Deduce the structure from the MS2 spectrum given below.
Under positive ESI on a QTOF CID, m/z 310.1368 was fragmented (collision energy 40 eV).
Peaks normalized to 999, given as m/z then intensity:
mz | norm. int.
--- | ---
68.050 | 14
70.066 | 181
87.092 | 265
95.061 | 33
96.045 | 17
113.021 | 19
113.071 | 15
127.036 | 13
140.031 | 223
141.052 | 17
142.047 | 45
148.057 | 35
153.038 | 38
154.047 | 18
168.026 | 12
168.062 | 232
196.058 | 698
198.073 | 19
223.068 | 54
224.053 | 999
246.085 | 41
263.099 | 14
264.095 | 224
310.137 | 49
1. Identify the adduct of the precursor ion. [M+H]+
2. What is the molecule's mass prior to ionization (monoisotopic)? 309.1289
3. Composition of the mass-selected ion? C15H18F2N3O2+
4. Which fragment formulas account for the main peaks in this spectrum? 264.095 C13H12F2N3O+; 224.053 C11H8F2NO2+; 196.058 C10H8F2NO+; 168.062 C9H8F2N+; 87.092 C4H11N2+
5. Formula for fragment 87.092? C4H11N2+
6. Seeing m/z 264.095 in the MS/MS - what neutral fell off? C2H6O
7. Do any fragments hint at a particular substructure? 70.066 = pyrrolinium (proline/pyrrolidine immonium)
8. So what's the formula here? C15H17F2N3O2
9. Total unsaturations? 8
10. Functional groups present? amide, lactam, primary amine, benzene ring, pyrrolidine, aryl fluoride
11. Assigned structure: C1CC(C(=O)N2CCC(N)C2)C(=O)N1c1ccc(F)c(F)c1
12. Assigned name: 3-[(3R)-3-aminopyrrolidine-1-carbonyl]-1-(3,4-difluorophenyl)pyrrolidin-2-one
